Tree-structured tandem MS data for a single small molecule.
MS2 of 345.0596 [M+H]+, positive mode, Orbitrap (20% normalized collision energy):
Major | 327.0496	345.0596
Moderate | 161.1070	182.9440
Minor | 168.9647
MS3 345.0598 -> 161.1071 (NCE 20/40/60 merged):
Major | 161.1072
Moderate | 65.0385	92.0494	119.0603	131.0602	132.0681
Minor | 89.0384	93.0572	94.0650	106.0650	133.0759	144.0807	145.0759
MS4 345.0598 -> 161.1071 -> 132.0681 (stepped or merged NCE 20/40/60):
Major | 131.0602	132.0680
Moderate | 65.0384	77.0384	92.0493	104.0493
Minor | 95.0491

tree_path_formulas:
C17H18BrN2O+ -(C7H5BrO)-> C10H13N2+ -(C2H5)-> C8H8N2+
What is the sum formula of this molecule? C17H17BrN2O
Identify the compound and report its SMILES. O=C(Nc1ccccc1N1CCCC1)c1ccccc1Br
